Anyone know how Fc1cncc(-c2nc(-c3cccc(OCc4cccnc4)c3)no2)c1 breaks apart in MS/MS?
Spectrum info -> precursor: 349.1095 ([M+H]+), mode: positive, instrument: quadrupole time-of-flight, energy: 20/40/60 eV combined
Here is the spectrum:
over 30%: m/z 93.057,349.110 [C19H14FN4O2+]
5 to 30%: m/z 92.050 [C6H6N+],96.025 [C5H3FN+],124.020
up to 5%: m/z 67.042
